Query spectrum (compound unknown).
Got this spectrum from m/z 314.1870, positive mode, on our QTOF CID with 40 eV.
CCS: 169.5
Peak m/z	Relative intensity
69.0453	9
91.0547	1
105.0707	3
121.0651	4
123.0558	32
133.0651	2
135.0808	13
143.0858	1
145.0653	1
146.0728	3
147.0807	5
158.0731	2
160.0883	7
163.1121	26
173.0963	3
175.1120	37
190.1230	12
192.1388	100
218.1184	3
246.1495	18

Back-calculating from [M+H]+, 314.1870 - 1.0073 yields a neutral mass of 313.1797 Da.
Within 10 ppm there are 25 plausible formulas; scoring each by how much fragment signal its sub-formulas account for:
C15H24FN3O3 -1.4 ppm, 90%
C18H23N3O2 +2.2 ppm, 100%
C13H24ClN7 +5.0 ppm, 95%
C11H20FN9O +7.1 ppm, 99%
C15H27N3O2S -8.5 ppm, 87%
Parsimony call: C18H23N3O2 (+2.2 ppm, RDBE 9) beats C11H20FN9O, which covers the fragments equally but needs more heteroatom kinds.
Explaining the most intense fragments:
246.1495 C15H20NO2+, loss of C3H4N2
192.1388 C12H18NO+, loss of C6H6N2O
175.1120 C12H15O+, loss of C6H9N3O
163.1121 C11H15O+, loss of C7H9N3O
123.0558 C6H7N2O+, loss of C12H17NO
It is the C18H23N3O2 compound drawn as COc1ccc2c(c1)C(C)CN(C(=O)CCn1cccn1)CC2.
